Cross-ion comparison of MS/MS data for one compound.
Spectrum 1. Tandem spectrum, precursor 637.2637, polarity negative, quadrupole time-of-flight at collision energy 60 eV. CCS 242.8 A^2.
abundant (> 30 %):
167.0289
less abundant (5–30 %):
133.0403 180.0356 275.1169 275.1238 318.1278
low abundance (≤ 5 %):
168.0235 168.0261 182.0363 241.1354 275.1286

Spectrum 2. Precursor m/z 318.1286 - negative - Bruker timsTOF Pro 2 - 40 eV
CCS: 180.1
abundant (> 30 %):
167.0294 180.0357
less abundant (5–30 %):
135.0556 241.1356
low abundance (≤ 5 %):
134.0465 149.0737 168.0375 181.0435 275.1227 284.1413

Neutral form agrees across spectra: 319.1355 from 637.2637 as [2M-H]-, 319.1359 from 318.1286 as [M-H]-.
FORMULA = C16H21N3O2S
FRAGMENTS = from the [M-H]- precursor, 180.0357 C8H8N2OS-, 167.0294 C7H7N2OS-, 135.0556 C7H7N2O-
SMILES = O=C1NC2CCCCC2CC1Sc1nc(O)cc(C2CC2)n1
